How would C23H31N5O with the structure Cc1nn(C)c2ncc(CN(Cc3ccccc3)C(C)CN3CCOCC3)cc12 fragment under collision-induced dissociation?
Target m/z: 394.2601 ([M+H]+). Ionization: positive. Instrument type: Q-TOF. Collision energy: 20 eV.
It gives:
|m/z (Th)|Abund|label|
|-----|-----|-----|
|128.1078|14|C7H14NO+|
|160.0878|100|C9H10N3+|
|233.1657|4|C14H21N2O+|
|307.1929|8|C19H23N4+|
|394.2610|41|C23H32N5O+|
CCS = 192.9
